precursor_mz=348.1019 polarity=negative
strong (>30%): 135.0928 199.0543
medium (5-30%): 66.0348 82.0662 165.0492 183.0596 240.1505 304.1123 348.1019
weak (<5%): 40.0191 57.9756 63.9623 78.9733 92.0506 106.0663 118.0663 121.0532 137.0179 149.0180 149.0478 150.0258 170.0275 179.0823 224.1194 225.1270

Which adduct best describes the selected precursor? [M-H]-. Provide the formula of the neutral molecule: C16H19N3O4S. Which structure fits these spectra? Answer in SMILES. CN(c1ccc(C(=O)O)cc1)S(=O)(=O)c1c2c(nn1C)CCCC2. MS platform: Orbitrap ID-X, MSn scans merged into one pseudo-MS2. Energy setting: merged NCE 20/30/40/60.
